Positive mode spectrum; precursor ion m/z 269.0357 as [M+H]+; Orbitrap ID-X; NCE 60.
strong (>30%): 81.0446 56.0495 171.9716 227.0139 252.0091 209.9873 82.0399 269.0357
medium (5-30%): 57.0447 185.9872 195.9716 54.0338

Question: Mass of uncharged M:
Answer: 268.0283
Question: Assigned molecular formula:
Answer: C11H10Cl2N4
Question: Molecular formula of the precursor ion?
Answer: C11H11Cl2N4+
Question: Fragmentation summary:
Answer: 252.0091 C11H8Cl2N3+
Question: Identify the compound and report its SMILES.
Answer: CNc1cc(-c2cccc(Cl)c2Cl)nc(N)n1
